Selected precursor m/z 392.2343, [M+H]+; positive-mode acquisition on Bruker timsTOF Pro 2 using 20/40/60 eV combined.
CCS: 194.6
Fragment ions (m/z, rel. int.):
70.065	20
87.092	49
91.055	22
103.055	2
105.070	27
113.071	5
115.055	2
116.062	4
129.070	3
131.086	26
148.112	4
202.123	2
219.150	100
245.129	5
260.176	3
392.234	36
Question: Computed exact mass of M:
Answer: 391.2260
Question: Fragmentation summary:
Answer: 219.150 C13H19N2O+, 105.070 C8H9+, 87.092 C4H11N2+
Question: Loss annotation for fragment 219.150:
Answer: C11H11NO
Question: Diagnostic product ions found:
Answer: 91.055 = benzyl/tropylium, 70.065 = pyrrolinium (proline/pyrrolidine immonium)
Question: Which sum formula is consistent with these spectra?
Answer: C24H29N3O2
Question: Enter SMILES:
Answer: O=C(NC1CCN(C(=O)CCc2ccccc2)C1)NC1CCC1c1ccccc1
